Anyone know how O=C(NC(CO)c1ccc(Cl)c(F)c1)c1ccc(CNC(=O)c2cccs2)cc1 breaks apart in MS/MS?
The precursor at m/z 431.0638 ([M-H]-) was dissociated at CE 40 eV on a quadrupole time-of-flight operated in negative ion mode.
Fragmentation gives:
126.0011 230
156.0016 504
183.9962 657
216.0502 201
262.0443 248
274.0446 289
317.0497 383
401.0528 999
CCS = 214.1
